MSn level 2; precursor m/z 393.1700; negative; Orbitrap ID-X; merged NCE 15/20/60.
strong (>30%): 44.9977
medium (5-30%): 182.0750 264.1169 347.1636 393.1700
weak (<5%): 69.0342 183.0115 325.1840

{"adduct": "[M+HCOO]-", "neutral_mass": "348.1732", "formula": "C16H24N6OS", "smiles": "Cn1ncnc1C1(O)CCN(c2nc(C3CCCCC3)ns2)CC1"}
